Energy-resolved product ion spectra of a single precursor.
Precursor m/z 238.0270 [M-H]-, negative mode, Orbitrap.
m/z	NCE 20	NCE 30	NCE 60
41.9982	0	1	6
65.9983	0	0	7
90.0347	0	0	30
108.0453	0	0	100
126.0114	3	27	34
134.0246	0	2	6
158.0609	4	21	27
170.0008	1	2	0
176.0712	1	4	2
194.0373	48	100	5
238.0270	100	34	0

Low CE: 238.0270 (C11H9ClNO3-) most intense. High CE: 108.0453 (C6H6NO-) most intense.
Question: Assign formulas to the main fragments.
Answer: 194.0373 C10H9ClNO-, 158.0609 C10H8NO-, 126.0114 C6H5ClN-, 108.0453 C6H6NO-, 90.0347 C6H4N-
Question: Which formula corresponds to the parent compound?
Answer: C11H10ClNO3
Question: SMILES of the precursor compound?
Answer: C(=O)(Nc1ccc(C(=O)O)c(Cl)c1)C1CC1
